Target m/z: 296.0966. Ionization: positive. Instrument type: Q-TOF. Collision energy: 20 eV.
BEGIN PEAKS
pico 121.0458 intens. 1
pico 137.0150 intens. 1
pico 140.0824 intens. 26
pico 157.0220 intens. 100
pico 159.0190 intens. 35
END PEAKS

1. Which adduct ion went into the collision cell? [M+H]+
2. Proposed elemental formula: C14H15ClFN3O
3. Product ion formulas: 157.0220 C8H7ClF+, 140.0824 C6H10N3O+
4. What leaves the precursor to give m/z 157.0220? C6H9N3O
5. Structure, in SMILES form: CC(NCc1noc(C2CC2)n1)c1ccc(F)cc1Cl
